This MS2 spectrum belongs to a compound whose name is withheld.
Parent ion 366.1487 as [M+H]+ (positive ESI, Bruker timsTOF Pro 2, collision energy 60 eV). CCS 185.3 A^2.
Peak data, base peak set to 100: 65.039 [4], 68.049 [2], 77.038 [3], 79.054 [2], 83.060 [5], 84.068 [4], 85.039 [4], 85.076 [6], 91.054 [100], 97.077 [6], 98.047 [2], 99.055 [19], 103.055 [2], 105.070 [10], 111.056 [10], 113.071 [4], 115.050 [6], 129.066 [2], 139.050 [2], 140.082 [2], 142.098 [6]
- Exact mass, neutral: 365.1409
- Which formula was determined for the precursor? C17H24N3O4S+
- Propose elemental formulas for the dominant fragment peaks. 142.098 C6H12N3O+, 115.050 C4H7N2O2+, 111.056 C5H7N2O+, 99.055 C4H7N2O+, 97.077 C5H9N2+, 85.076 C4H9N2+, 85.039 C3H5N2O+, 83.060 C4H7N2+
- Interpret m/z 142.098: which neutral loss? C11H12O3S
- Any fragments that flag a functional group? 77.038 = phenyl
- what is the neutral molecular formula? C17H23N3O4S
- Connectivity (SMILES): CC(C)(C)c1ccccc1S(=O)(=O)N1CCN2C(=O)C(=O)NCC2C1
